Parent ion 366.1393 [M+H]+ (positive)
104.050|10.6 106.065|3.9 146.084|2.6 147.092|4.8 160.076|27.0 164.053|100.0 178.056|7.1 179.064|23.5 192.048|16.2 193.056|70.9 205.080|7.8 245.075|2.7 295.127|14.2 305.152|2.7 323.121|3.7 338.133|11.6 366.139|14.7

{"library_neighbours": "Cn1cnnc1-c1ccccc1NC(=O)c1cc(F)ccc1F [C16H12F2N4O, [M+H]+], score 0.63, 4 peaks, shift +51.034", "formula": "C19H19N5OS", "fragments": "193.056 C8H9N4S+; 164.053 C9H10NS+; 160.076 C10H10NO+", "smiles": "Cc1cc(C)cc(-n2nnnc2SC2CCN(c3ccccc3)C2=O)c1", "instrument": "Bruker timsTOF Pro 2", "collision_energy": "20 eV", "ccs": "193.1"}
